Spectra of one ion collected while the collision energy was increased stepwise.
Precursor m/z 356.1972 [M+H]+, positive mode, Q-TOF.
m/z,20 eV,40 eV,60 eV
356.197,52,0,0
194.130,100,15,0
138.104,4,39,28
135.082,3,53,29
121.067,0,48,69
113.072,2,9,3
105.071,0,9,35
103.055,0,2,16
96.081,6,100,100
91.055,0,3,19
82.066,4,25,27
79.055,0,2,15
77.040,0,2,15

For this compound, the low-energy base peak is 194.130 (C10H16N3O+) and the high-energy base peak is 96.081 (C6H10N+).
Peak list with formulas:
194.130 C10H16N3O+, 138.104 C7H12N3+, 135.082 C9H11O+, 121.067 C8H9O+, 105.071 C8H9+, 103.055 C8H7+, 96.081 C6H10N+, 91.055 C7H7+
Neutral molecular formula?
C20H25N3O3
Structural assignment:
CCc1nnc(C23CCC2CCN3C(=O)CCc2cccc(OC)c2)o1
